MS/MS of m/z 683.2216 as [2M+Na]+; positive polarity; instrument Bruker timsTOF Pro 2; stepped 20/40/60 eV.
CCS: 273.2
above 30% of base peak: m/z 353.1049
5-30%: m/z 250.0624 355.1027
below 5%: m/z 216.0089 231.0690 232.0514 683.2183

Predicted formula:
C16H18N4O2S
What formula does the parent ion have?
C32H36N8NaO4S2+
Number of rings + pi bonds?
10
Elucidated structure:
O=C(CSc1nnc(C2CCCC2)[nH]1)NC(=O)c1ccccc1
